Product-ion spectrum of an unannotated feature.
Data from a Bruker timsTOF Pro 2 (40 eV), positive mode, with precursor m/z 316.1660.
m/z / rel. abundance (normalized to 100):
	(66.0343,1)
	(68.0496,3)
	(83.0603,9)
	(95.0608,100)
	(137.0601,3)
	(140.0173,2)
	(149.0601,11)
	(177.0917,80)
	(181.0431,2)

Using [M+H]+, the arithmetic 316.1660 - 1.0073 gives 315.1587 Da for M.
Formula: C17H21N3O3, +1.4 ppm, RDBE 9 (one of 34 candidates at 10 ppm).
Identify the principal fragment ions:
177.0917 C11H13O2+, loss of C6H9N3O
149.0601 C9H9O2+, loss of C8H13N3O
95.0608 C5H7N2+, loss of C12H15NO3
83.0603 C4H7N2+, loss of C13H15NO3
Pieces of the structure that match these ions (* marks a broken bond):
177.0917 *C(C)(C)c1ccc2c(c1)OCCO2
95.0608 *Cc1c[nH]nc1C
83.0603 *c1c[nH]nc1C
Annotated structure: 2-(2,3-dihydro-1,4-benzodioxin-6-yl)-2-methyl-N-[(3-methyl-1H-pyrazol-4-yl)methyl]propanamide (C17H21N3O3), Cc1n[nH]cc1CNC(=O)C(C)(C)c1ccc2c(c1)OCCO2
